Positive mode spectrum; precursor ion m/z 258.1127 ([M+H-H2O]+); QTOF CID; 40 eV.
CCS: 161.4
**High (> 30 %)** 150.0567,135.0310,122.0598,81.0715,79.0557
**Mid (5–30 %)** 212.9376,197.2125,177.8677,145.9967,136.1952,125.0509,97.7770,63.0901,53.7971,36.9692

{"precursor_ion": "C15H16NO3+", "fragments": "135.0310 C7H5NO2+, 122.0598 C7H8NO+, 81.0715 C6H9+, 79.0557 C6H7+", "formula": "C15H17NO4", "groups": "carboxylic acid; amide; methoxy; benzene ring", "smiles": "COc1cc(NC(=O)C2CC=CCC2)ccc1C(=O)O", "name": "4-(cyclohex-3-ene-1-amido)-2-methoxybenzoic acid"}
